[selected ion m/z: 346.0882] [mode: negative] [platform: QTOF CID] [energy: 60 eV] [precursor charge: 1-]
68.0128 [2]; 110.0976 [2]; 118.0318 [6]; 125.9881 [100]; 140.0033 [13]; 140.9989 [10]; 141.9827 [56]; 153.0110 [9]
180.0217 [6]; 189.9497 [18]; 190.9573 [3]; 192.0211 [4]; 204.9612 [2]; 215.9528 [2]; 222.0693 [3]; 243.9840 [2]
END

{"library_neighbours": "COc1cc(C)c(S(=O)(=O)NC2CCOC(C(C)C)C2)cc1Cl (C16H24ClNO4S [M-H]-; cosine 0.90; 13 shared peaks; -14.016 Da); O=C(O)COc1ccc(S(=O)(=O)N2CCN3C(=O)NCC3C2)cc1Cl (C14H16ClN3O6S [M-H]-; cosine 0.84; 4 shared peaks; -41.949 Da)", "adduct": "[M-H]-", "formula": "C15H22ClNO4S", "precursor_ion": "C15H21ClNO4S-", "fragments": "189.9497 C6H3ClO3S-, 118.0318 C4H8NOS-", "groups": "methoxy; sulfonamide; benzene ring; aryl chloride", "smiles": "COc1ccc(S(=O)(=O)NC2CCOC(C(C)C)C2)cc1Cl"}
